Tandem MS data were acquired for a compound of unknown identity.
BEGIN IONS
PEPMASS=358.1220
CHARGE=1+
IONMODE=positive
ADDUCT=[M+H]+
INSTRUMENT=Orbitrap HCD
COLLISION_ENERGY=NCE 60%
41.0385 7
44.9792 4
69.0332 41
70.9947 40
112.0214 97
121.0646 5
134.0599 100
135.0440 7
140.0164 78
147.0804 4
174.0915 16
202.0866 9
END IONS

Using [M+H]+, the arithmetic 358.1220 - 1.0073 gives 357.1147 Da for M.
Elemental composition C18H19N3O3S (0.0 ppm, RDBE 11), picked from 44 formulas within 5 ppm.
Fragment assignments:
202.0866 C12H12NO2+, loss of C6H8N2OS
174.0915 C11H12NO+, loss of C7H8N2O2S
140.0164 C6H6NOS+, loss of C12H14N2O2
134.0599 C8H8NO+, loss of C10H12N2O2S
112.0214 C5H6NS+, loss of C13H14N2O3
Observed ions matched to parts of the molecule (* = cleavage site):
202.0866 *CCc1coc(-c2ccc(OC)cc2)n1
174.0915 *CCc1coc(-c2ccc(*)cc2)n1
140.0164 *C(=O)c1sc(C)nc1C
112.0214 *c1sc(C)nc1C
It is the C18H19N3O3S compound drawn as COc1ccc(-c2nc(CCNC(=O)c3sc(C)nc3C)co2)cc1.
